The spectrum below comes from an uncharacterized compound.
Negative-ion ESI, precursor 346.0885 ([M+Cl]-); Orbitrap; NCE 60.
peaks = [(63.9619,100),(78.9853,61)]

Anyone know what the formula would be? C15H21NO4S
Putative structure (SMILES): CCCCOc1ccc(C(=O)NC2CCS(=O)(=O)C2)cc1
